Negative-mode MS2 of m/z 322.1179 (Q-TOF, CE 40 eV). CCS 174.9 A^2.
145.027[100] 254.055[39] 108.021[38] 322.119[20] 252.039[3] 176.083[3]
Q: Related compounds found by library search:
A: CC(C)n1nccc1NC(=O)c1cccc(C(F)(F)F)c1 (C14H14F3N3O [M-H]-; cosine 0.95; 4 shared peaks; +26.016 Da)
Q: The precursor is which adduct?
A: [M-H]-
Q: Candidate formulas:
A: C11H22N3O6P (+1.7 ppm), C16H16F3N3O (+1.9 ppm), C11H23ClN5O2P (-8.1 ppm), C16H22ClN3S (+8.9 ppm); 41 CHNOPSFCl formulas within 10 ppm
Q: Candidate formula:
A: C16H16F3N3O
Q: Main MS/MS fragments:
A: 254.055 C11H7F3N3O-; 145.027 C7H4F3-; 108.021 C4H2N3O-
Q: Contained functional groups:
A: amide; benzene ring; pyrazole; trifluoromethyl
Q: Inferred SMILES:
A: O=C(Nc1ccnn1C1CCCC1)c1ccc(C(F)(F)F)cc1
